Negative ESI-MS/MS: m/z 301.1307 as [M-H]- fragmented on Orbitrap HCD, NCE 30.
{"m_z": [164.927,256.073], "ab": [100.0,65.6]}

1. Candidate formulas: C15H18N4O3 (+0.3 ppm), C12H19FN4O4 (-3.5 ppm), C14H22O7 (+4.7 ppm); 16 CHNOPSFCl formulas within 5 ppm
2. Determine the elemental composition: C15H18N4O3
3. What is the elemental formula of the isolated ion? C15H17N4O3-
4. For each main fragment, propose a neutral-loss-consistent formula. 256.073 C13H10N3O3-
5. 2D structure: CN(C)C(=O)C1CCCN1C(=O)c1cccc2[nH]c(=O)[nH]c12
